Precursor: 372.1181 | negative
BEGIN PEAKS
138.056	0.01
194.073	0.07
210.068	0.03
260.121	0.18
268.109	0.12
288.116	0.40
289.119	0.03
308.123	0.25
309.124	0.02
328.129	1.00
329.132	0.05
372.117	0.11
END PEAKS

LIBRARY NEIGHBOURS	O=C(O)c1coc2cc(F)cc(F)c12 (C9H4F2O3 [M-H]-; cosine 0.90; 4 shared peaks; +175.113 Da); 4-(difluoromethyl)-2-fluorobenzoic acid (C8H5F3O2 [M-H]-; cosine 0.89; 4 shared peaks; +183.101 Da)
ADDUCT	[M-H]-
FORMULA	C16H18F3N3O4
NEUTRAL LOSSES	CO2 (carbon dioxide) to 328.129
SMILES	CCc1oc(C(=O)NC(c2c(C)nn(C)c2C)C(F)(F)F)cc1C(=O)O
INSTRUMENT	Bruker timsTOF Pro 2
COLLISION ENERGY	20 eV
CCS	194.8
